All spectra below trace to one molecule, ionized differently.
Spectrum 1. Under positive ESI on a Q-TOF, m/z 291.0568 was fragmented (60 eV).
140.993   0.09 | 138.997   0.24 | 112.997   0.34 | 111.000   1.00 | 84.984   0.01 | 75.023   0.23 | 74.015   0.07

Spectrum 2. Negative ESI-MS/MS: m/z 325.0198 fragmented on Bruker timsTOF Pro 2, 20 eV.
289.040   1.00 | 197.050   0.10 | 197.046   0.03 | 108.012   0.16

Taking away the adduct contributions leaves 290.0495 from 291.0568 as [M+H]+, 290.0504 from 325.0198 as [M+Cl]-.
{"formula": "C11H15ClN2O3S", "fragments": "from the [M+H]+ precursor, 111.000 C6H4Cl+; 75.023 C6H3+; 74.015 C6H2+", "smiles": "c1cc(C(=O)NCCNS(=O)(=O)CC)ccc1Cl"}
